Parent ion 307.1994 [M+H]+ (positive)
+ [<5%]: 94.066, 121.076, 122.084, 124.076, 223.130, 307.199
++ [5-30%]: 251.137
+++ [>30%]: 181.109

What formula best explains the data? C13H22N8O
State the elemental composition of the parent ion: C13H23N8O+
Inferred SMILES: n1n[nH]cc1C1CN(Cc2nnnn2C(C)(C)C)CC1OC
Which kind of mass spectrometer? Bruker timsTOF Pro 2
CE: 20 eV
CCS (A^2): 174.8
